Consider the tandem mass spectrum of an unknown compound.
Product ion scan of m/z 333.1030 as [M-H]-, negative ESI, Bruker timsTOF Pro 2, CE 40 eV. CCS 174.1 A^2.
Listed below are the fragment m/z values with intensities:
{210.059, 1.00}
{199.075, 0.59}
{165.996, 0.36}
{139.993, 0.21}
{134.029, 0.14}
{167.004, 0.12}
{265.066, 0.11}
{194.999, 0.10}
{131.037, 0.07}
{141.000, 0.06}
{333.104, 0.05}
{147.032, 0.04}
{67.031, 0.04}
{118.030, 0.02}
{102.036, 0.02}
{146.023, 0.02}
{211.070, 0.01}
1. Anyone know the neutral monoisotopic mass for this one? 334.1100
2. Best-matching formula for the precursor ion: C15H17N4O3S-
3. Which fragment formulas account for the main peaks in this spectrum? 265.066 C12H13N2O3S-; 210.059 C10H12NO2S-; 165.996 C7H4NO2S-; 141.000 C6H5O2S-; 134.029 C4H8NO2S-
4. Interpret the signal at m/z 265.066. C12H13N2O3S-
5. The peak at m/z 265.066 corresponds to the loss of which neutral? C3H4N2
6. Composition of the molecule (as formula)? C15H18N4O3S
7. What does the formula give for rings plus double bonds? 9
8. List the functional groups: amide; sulfonamide; benzene ring; pyrrolidine; pyrazole
9. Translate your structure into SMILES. C1CCCN1S(=O)(=O)c1ccc(CNC(=O)c2cc[nH]n2)cc1
10. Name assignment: N-{[4-(pyrrolidine-1-sulfonyl)phenyl]methyl}-1H-pyrazole-3-carboxamide
